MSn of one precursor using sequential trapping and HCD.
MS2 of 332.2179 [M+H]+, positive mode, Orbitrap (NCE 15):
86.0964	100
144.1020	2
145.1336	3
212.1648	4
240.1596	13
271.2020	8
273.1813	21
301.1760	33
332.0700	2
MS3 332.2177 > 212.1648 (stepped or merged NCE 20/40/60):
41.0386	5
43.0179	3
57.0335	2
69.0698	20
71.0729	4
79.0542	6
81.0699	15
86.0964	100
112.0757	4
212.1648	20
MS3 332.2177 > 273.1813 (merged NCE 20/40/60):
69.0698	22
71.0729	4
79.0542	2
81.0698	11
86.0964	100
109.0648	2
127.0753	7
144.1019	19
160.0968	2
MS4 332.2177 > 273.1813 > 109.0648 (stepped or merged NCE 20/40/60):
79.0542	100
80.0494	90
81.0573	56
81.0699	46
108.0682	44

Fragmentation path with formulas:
C15H30N3O5+ -(C3H8N2O3)-> C12H22NO2+
C15H30N3O5+ -(C2H5NO)-> C13H25N2O4+ -(C6H16N2O3)-> C7H9O+
What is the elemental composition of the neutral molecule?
C15H29N3O5
Proper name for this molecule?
Marimastat
Putative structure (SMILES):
CNC(=O)C(NC(=O)C(CC(C)C)C(O)C(=O)NO)C(C)(C)C
